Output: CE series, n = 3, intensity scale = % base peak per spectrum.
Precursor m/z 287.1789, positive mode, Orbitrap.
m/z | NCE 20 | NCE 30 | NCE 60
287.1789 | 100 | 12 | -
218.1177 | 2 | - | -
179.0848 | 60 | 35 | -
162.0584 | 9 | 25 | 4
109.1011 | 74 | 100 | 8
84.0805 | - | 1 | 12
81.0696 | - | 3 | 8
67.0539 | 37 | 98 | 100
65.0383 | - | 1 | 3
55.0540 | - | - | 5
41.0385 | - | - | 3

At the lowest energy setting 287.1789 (C14H27N2O2S+) is the base peak; at the highest, 67.0539 (C5H7+) is.
Q: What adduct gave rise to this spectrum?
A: [M+H]+
Q: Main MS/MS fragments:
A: 179.0848 C6H15N2O2S+, 162.0584 C6H12NO2S+, 109.1011 C8H13+, 84.0805 C5H10N+, 67.0539 C5H7+
Q: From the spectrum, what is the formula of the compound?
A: C14H26N2O2S
Q: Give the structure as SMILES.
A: CS(=O)(=O)N1CCCC(NC2CCC23CCCC3)C1
